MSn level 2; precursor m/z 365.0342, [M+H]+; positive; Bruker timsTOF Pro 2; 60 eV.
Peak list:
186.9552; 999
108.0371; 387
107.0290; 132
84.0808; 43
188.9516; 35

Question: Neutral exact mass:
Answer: 364.0256
Question: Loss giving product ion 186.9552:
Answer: C6H14N2O2S
Question: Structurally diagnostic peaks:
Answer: 84.0808 = tetrahydropyridinium (piperidine type)
Question: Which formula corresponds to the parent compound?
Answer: C13H18BrFN2O2S
Question: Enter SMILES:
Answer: CS(=O)(=O)N1CCC(NCc2ccc(F)c(Br)c2)CC1
Question: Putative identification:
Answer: N-[(3-bromo-4-fluorophenyl)methyl]-1-methanesulfonylpiperidin-4-amine
